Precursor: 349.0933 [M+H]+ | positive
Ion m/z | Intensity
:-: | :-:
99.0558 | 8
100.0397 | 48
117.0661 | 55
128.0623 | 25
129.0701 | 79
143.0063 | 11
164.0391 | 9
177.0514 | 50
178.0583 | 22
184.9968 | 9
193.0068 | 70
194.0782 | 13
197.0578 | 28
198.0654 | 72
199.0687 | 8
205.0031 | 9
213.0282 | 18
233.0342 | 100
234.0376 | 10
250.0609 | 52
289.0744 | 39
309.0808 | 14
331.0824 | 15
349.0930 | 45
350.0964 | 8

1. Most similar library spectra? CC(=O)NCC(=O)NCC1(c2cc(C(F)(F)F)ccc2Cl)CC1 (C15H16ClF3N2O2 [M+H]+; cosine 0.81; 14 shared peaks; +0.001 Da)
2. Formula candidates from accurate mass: C15H16ClF3N2O2 (+2.3 ppm), C9H18ClFN4O7 (+3.5 ppm), C18H15ClF2N2O (+5.5 ppm), C12H14F2N4O6 (-6.1 ppm); 108 CHNOPSFCl formulas within 10 ppm
3. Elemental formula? C15H16ClF3N2O2
4. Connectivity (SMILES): CNC(=O)CC(=O)NCC1(c2cc(C(F)(F)F)ccc2Cl)CC1
5. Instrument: Bruker timsTOF Pro 2
6. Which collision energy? 20/40/60 eV combined
7. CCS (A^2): 174.1
